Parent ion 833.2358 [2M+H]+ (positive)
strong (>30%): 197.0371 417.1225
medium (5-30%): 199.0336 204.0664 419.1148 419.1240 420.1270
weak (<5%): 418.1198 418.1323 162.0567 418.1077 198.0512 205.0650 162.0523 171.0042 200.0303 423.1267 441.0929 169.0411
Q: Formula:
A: C21H21ClN2O5
Q: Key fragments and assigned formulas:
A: 204.0664 C11H10NO3+, 197.0371 C10H10ClO2+
Q: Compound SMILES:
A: O=C(CCN1C(=O)COc2ccccc21)NCc1cc(Cl)c2c(c1)OCCCO2
Q: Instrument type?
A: Bruker timsTOF Pro 2
Q: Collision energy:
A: 20/40/60 eV combined
Q: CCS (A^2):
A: 269.6
